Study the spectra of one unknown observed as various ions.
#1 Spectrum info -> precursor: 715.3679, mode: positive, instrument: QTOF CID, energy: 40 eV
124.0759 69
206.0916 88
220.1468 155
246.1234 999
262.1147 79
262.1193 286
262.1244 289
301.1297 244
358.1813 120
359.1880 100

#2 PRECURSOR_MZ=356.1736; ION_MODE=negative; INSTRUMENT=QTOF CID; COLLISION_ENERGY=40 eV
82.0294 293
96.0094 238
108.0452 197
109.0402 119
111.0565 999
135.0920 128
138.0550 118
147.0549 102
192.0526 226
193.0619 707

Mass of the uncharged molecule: 357.1803 from 715.3679 as [2M+H]+, 357.1809 from 356.1736 as [M-H]-.
Which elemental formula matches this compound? C18H23N5O3
What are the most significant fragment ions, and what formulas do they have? from the [M-H]- precursor, 193.0619 C9H9N2O3-, 111.0565 C5H7N2O-, 108.0452 C6H6NO-, 96.0094 C4H2NO2-, 82.0294 C4H4NO-
Annotated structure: Cc1ncc(CNC(=O)C2CC(=O)N(C3CC3)C2c2cnn(C)c2C)o1
